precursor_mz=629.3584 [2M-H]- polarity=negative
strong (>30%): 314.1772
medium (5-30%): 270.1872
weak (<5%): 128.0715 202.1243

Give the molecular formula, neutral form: C19H25NO3. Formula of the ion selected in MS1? C38H49N2O6-. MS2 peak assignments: 314.1772 C19H24NO3-, 270.1872 C18H24NO-, 202.1243 C13H16NO-. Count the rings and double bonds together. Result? 8. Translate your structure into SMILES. C1(c2ccccc2)CCC(C(=O)N2CCCC(C(=O)O)C2)CC1. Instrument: Bruker timsTOF Pro 2. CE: 20/40/60 eV combined. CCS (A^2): 255.7.
